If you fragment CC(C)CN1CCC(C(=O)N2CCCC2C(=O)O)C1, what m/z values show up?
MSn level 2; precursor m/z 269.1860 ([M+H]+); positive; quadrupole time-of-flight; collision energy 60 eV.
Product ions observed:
| Ion m/z | intensity | label |
| :-: | :-: | :-: |
| 68.050 | 139 | C4H6N+ |
| 69.034 | 147 | C4H5O+ |
| 70.065 | 1000 | C4H8N+ |
| 80.049 | 30 | C5H6N+ |
| 82.064 | 59 | C5H8N+ |
| 84.081 | 119 | C5H10N+ |
| 98.061 | 93 | C5H8NO+ |
| 110.097 | 78 | C7H12N+ |
| 114.056 | 44 | C5H8NO2+ |
| 116.071 | 73 | C5H10NO2+ |
| 122.098 | 71 | C8H12N+ |
| 124.076 | 28 | C7H10NO+ |
| 138.091 | 21 | C8H12NO+ |
| 139.100 | 37 | C8H13NO+ |
| 154.124 | 33 | C9H16NO+ |
